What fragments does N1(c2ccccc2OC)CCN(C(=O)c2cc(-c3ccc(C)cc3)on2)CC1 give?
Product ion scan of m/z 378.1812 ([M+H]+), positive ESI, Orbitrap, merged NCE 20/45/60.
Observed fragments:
LARGE (30-100%): 378.1809 [C22H24N3O3+]. MEDIUM (5-30%): 335.1392 [C20H19N2O3+], 255.1129 [C15H15N2O2+], 229.0972 [C13H13N2O2+], 204.0656, 150.0912 [C9H12NO+], 130.0650 [C9H8N+], 121.0520 [C7H7NO+], 120.0442 [C7H6NO+], 119.0490 [C8H7O+]. SMALL (0-5%): 219.1129 [C12H15N2O2+], 190.1099 [C11H14N2O+], 185.0710 [C11H9N2O+], 184.0757, 134.0599 [C8H8NO+], 91.0541 [C7H7+].
